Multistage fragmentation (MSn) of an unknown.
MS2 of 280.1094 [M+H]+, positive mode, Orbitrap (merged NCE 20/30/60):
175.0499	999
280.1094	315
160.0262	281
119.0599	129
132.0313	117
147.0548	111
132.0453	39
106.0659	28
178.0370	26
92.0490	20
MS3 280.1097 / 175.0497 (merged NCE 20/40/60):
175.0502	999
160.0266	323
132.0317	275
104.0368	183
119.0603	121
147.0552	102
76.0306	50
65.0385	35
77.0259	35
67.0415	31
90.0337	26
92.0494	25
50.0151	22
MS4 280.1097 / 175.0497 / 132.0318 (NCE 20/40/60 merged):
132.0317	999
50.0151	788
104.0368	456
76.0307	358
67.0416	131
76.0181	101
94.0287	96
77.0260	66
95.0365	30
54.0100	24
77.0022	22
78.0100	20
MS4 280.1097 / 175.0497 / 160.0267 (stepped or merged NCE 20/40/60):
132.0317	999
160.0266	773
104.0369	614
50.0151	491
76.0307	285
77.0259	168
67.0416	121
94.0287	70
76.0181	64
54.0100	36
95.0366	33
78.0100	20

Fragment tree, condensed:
C13H15FN3O3+, minus C4H8FNO gives C9H7N2O2+, minus C2H3O gives C7H4N2O+
C13H15FN3O3+, minus C4H8FNO gives C9H7N2O2+, minus CH3 gives C8H4N2O2+
- From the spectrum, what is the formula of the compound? C13H14FN3O3
- Annotation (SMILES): COc1cccc2c(C(=O)N3CC(F)(CO)C3)cnn12
